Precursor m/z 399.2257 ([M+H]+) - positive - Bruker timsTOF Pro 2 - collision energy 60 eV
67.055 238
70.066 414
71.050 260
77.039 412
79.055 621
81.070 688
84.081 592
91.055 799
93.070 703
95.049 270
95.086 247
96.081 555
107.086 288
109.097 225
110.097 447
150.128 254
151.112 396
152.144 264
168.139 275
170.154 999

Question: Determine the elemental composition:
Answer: C21H29F3N2O2
Question: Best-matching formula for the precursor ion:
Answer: C21H30F3N2O2+
Question: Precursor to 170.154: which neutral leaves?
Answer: C11H10F3NO
Question: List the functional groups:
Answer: urea, benzene ring, piperidine, trifluoromethyl
Question: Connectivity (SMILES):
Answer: O=C(NCC(Cc1ccccc1)C(F)(F)F)N1CCCC(C2CCCCO2)C1
